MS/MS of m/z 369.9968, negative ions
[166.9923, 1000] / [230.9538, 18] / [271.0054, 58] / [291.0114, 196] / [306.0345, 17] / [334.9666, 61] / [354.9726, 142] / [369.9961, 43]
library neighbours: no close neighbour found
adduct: [M-H]-
formula: C13H7F6NO3S
fragments: 354.9726 C12H3F6NO3S-; 334.9666 C12H2F5NO3S-
neutral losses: CH3 (a methyl radical) to 354.9726
class: Sulfanilides
smiles: COc1ccc(NS(=O)(=O)c2c(F)c(F)c(F)c(F)c2F)cc1F
name: Batabulin
instrument: Orbitrap ID-X
collision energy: NCE 30
